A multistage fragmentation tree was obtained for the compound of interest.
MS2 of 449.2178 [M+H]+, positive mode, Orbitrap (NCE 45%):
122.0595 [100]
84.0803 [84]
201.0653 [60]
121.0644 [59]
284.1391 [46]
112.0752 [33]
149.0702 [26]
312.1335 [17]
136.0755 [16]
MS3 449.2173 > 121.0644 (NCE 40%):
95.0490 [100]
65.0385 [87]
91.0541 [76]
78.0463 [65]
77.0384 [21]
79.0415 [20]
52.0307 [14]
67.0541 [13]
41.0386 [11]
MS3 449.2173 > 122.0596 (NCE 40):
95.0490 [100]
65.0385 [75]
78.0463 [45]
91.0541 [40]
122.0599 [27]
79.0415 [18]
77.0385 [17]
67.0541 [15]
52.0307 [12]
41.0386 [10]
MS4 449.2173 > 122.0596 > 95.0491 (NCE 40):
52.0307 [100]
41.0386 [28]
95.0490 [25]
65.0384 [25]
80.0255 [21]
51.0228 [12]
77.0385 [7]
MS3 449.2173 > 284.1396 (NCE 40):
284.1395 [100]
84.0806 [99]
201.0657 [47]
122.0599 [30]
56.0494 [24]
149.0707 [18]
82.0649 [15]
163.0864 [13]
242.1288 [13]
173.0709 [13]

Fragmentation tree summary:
C25H29N4O4+ -(C17H20N4O3)-> C8H9O+
C25H29N4O4+ -(C18H21N3O3)-> C7H8NO+ -(CHN)-> C6H7O+
C25H29N4O4+ -(C9H11NO2)-> C16H18N3O2+
FORMULA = C25H28N4O4
NAME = 1-[1-(4-METHOXYPHENYL)-6-OXO-1,6-DIHYDROPYRIDAZIN-3-YL]-N-[(3-METHOXYPHENYL)METHYL]PIPERIDINE-3-CARBOXAMIDE
SMILES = c1cc(OC)ccc1-n1nc(N2CCCC(C(=O)NCc3cccc(OC)c3)C2)ccc1=O
